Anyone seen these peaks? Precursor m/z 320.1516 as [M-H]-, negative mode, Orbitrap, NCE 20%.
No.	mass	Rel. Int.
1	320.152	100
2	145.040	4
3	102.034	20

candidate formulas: C10H20F5N5O (+0.2 ppm), C18H19N5O (-0.3 ppm), C15H28FNOS2 (-2.4 ppm); 13 CHNOPSFCl formulas within 5 ppm
formula: C18H19N5O
fragments: 145.040 C8H5N2O-, 102.034 C7H4N-
groups: amide; nitrile; benzene ring; piperidine; pyrimidine
smiles: N#Cc1ccc(C(=O)NCC2CCN(c3ncccn3)CC2)cc1
